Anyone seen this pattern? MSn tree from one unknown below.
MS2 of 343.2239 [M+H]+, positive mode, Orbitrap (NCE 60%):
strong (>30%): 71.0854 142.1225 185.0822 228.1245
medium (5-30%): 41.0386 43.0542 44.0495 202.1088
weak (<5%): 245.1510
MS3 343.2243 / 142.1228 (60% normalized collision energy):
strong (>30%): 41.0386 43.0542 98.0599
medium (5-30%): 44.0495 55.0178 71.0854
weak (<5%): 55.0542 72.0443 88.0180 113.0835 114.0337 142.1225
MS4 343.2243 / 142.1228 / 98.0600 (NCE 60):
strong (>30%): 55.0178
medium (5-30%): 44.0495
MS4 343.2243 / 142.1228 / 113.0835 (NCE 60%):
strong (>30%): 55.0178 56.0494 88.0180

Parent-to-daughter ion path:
C18H27N6O+, minus C10H11N5 gives C8H16NO+, minus C3H8 gives C5H8NO+
C18H27N6O+, minus C10H11N5 gives C8H16NO+, minus C2H5 gives C6H11NO+
{"formula": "C18H26N6O", "smiles": "CCC(CC)C(=O)NCCNc1ccc(Nc2cccc(C)n2)nn1"}
